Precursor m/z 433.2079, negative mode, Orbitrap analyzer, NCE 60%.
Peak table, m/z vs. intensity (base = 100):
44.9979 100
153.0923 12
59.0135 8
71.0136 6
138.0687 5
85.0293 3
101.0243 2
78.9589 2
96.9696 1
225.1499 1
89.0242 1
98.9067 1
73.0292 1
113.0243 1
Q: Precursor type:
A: [M+HCOO]-
Q: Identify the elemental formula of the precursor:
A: C20H33O10-
Q: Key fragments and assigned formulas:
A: 153.0923 C9H13O2-, 138.0687 C8H10O2-, 85.0293 C4H5O2-, 71.0136 C3H3O2-, 59.0135 C2H3O2-, 44.9979 CHO2-
Q: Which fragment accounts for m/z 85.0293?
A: C4H5O2-
Q: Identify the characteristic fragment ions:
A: 59.0135 = acetate or sugar cross-ring ion
Q: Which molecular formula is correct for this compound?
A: C19H32O8
Q: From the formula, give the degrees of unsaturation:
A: 4
Q: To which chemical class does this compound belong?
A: Fatty acyl glycosides
Q: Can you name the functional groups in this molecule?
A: ketone; alcohol; glycoside
Q: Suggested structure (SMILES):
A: CC(C=CC1(O)C(C)CC(=O)CC1(C)C)OC1OC(CO)C(O)C(O)C1O
Q: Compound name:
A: Dihydroroseoside
